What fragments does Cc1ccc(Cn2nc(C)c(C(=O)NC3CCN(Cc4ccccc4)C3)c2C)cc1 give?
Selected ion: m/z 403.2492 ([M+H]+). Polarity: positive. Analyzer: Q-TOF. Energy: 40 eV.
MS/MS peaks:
**Major (> 30 %)** 105.0707 227.1185
**Moderate (5–30 %)** 123.0563
**Minor (≤ 5 %)** 91.0550
